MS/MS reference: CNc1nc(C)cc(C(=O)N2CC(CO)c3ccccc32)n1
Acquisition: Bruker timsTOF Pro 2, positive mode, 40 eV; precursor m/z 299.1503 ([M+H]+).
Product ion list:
81.0454 / 28%; 95.0609 / 100% = C5H7N2+; 117.0582 / 12% = C8H7N+; 118.0655 / 13% = C8H8N+; 122.0721 / 95% = C6H8N3+; 124.0871 / 5% = C6H10N3+; 130.0661 / 5% = C9H8N+; 132.0815 / 17% = C9H10N+
Collision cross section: 176.5
